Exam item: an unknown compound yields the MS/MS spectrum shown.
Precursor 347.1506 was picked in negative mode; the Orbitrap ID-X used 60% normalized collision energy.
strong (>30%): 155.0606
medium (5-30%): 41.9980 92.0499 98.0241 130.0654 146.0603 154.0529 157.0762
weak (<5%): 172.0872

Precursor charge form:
[M-H]-
State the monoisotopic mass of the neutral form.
348.1586
Formula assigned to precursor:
C20H19N4O2-
Interpreted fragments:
157.0762 C10H9N2-, 155.0606 C10H7N2-, 98.0241 C4H4NO2-, 92.0499 C6H6N-, 41.9980 CNO-
Fragment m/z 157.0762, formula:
C10H9N2-
Precursor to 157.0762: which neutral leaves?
C10H10N2O2
Do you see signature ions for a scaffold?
41.9980 = cyanate
Which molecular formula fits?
C20H20N4O2
Double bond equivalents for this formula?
13
Present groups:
amide; benzene ring; indole
Q: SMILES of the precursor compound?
Cc1[nH]c2ccccc2c1C=NNC(=O)CCC(=O)Nc1ccccc1
